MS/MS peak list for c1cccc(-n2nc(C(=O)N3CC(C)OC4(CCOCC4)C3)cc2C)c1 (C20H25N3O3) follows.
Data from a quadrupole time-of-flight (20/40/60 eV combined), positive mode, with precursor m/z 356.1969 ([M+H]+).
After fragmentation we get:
- STRONG: 185.072 [C11H9N2O+],356.198 [C20H26N3O3+]
- MEDIUM: 142.054 [C9H6N2+],154.124 [C9H16NO+],242.129 [C14H16N3O+],260.140 [C14H18N3O2+]
- WEAK: 116.050,130.066,203.082 [C11H11N2O2+]
